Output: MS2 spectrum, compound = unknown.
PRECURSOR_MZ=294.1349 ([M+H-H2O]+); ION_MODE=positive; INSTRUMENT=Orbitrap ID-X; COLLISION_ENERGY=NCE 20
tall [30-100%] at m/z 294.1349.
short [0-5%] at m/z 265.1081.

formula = C16H17N5O2
smiles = Cn1cnc2c(NCC(O)c3ccc4c(c3)CCO4)ncnc21
